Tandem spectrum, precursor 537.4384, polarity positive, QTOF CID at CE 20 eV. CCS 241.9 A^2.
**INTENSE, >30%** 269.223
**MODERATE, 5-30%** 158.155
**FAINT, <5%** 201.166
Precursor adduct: [2M+H]+
Give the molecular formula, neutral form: C15H28N2O2
Main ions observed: 269.223 C15H29N2O2+, 158.155 C9H20NO+
Q: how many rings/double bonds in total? 3
SMILES: CC1CC1CNC(=O)NCC1CCOC1C(C)(C)C
